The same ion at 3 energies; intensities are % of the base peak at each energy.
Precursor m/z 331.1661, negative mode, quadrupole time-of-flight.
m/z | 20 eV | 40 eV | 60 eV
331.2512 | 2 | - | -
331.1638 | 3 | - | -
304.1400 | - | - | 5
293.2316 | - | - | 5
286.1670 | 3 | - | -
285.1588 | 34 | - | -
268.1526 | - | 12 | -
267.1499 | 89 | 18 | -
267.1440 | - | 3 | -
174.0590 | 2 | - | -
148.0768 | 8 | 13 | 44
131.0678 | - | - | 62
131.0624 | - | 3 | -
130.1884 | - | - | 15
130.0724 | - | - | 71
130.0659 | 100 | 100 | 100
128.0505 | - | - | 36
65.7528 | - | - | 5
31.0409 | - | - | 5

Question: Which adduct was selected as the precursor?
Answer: [M+HCOO]-
Question: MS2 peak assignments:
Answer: 285.1588 C17H21N2O2-; 267.1499 C17H19N2O-; 148.0768 C9H10NO-; 130.0659 C9H8N-; 128.0505 C9H6N-
Question: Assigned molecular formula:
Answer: C17H22N2O2
Question: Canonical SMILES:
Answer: O=C(NCC1CC=CCC1)NC1c2ccccc2CC1O
